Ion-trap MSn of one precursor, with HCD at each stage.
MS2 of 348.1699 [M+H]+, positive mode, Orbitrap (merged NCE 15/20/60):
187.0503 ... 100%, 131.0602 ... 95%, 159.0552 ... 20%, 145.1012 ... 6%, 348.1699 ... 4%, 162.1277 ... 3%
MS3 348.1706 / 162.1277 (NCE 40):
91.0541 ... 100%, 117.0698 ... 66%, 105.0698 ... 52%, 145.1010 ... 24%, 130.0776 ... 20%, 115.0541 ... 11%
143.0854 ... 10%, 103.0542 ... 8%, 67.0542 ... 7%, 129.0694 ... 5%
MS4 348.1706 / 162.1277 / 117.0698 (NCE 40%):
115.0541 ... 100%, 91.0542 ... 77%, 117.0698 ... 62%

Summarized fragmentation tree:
C21H22N3O2+, minus C10H6N2O2 gives C11H16N+, minus C2H7N gives C9H9+
Question: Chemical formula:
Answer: C21H21N3O2
Question: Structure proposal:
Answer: CC1(C)CN(C(=O)Cn2c(=O)cnc3ccccc32)C1c1ccccc1
